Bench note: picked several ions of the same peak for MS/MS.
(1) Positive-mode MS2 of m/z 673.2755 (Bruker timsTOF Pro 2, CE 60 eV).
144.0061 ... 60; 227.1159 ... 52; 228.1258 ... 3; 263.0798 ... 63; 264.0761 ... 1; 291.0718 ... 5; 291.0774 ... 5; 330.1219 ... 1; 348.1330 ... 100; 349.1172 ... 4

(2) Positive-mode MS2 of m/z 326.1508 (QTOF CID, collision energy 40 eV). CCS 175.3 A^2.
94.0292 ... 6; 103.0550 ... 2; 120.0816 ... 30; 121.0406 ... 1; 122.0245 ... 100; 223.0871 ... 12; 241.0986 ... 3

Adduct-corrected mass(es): 325.1431 from 673.2755 as [2M+Na]+, 325.1435 from 326.1508 as [M+H]+.
1. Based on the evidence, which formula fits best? C18H19N3O3
2. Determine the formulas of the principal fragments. from the [M+H]+ precursor, 223.0871 C14H11N2O+, 122.0245 C6H4NO2+, 120.0816 C8H10N+, 94.0292 C5H4NO+
3. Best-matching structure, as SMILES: O=C(NC(Cc1ccccc1)C(=O)NC1CC1)c1cccnc1O
4. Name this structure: N-cyclopropyl-2-[(2-hydroxypyridin-3-yl)formamido]-3-phenylpropanamide
